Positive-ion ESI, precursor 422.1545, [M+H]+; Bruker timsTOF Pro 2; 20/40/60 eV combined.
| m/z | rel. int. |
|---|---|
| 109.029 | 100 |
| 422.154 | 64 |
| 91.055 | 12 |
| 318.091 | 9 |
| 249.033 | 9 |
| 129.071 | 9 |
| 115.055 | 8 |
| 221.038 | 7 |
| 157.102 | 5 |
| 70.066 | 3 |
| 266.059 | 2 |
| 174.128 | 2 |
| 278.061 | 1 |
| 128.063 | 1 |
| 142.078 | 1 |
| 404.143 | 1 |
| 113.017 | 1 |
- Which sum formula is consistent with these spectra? C23H23N3O3S
- Give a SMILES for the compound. Cc1occc1C(=O)Nc1nc(CC(=O)N2CCCC2C=Cc2ccccc2)cs1
- Which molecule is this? 2-methyl-N-(4-{2-oxo-2-[2-(2-phenylethenyl)pyrrolidin-1-yl]ethyl}-1,3-thiazol-2-yl)furan-3-carboxamide
